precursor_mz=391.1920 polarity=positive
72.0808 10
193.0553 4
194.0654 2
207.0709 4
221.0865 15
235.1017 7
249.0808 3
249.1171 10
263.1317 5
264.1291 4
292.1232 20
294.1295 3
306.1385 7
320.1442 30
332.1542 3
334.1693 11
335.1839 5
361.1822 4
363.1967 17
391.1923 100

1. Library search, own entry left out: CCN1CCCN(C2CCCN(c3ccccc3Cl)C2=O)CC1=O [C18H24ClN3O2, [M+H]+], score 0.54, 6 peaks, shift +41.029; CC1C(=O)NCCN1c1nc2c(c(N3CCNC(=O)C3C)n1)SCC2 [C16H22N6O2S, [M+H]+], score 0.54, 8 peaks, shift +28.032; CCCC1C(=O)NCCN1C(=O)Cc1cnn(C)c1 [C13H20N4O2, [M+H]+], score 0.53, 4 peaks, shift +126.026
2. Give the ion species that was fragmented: [M+H]+
3. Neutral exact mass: 390.1838
4. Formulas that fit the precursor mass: C19H32Cl2N2O2 (+1.6 ppm), C10H28ClFN10OS (+1.6 ppm), C18H26N6O2S (+2.4 ppm); 96 CHNOPSFCl formulas within 10 ppm
5. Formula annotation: C18H26N6O2S
6. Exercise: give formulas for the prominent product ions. 363.1967 C17H27N6OS+; 292.1232 C13H18N5OS+; 221.0865 C10H13N4S+
7. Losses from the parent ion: CO (carbon monoxide) to 363.1967
8. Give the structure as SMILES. CC1CN(c2nc3c(c(N4CC(=O)N(C)C(C)C4)n2)SCC3)CC(=O)N1C
9. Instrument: Bruker timsTOF Pro 2
10. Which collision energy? 20/40/60 eV combined
11. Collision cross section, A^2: 184.5
